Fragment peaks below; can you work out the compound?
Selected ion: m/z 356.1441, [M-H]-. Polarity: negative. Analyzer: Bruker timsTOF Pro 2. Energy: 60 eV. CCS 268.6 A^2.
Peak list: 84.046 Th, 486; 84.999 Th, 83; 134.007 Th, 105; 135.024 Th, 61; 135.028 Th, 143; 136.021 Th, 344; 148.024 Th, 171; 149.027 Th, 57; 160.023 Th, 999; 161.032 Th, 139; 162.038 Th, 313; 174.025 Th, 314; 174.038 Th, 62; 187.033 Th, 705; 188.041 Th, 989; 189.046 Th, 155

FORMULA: C19H23N3O2S
SMILES: CC(C)C(C(=O)Nc1sc(-c2ccccc2)nc1C)N1CCCC1=O
